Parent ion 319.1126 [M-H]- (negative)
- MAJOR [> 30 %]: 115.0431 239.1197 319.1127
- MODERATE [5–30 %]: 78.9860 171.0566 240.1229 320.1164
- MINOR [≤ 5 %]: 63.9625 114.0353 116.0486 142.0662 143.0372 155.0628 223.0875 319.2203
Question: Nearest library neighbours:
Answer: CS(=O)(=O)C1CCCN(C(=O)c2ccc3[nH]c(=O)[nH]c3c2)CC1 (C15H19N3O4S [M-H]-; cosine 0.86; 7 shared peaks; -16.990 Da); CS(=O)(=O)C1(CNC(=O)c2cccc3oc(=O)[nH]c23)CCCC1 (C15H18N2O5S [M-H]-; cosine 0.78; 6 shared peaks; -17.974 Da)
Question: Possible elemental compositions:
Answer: C16H20N2O3S (+1.3 ppm), C14H22F2N2S2 (+2.0 ppm), C21H17FO2 (-4.3 ppm), C13H19ClF2N4O (-5.2 ppm), C8H19ClF2N6O3 (+7.4 ppm); 53 CHNOPSFCl formulas within 10 ppm
Question: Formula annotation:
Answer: C16H20N2O3S
Question: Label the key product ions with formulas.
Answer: 239.1197 C15H15N2O-; 171.0566 C10H7N2O-; 115.0431 C8H5N-; 78.9860 CH3O2S-; 63.9625 O2S-
Question: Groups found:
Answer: amide; sulfone; benzene ring; indole
Question: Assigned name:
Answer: N-(2-methanesulfonylcyclopentyl)-N-methyl-1H-indole-5-carboxamide
Question: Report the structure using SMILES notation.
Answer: CN(C(=O)c1ccc2[nH]ccc2c1)C1CCCC1S(C)(=O)=O
Question: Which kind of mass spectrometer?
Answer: Bruker timsTOF Pro 2
Question: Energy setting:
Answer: 20/40/60 eV combined
Question: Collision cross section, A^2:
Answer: 175.8
